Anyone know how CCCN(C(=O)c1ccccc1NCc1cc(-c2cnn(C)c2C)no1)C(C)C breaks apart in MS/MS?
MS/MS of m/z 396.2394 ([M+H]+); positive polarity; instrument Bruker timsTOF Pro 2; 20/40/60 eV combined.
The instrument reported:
97.0768 3 = C5H9N2+ / 102.1284 21 = C6H16N+ / 132.0452 15 = C8H6NO+ / 134.0716 5 = C7H8N3+ / 144.0451 4 / 148.0876 8 = C8H10N3+ / 171.0562 4 = C10H7N2O+ / 199.0550 10 / 209.0722 3 / 236.0831 5 = C14H10N3O+ / 240.1153 5 = C14H14N3O+ / 251.0934 5 = C14H11N4O+ / 267.1248 21 = C15H15N4O+ / 295.1202 100 = C16H15N4O2+ / 396.2406 5 = C22H30N5O2+
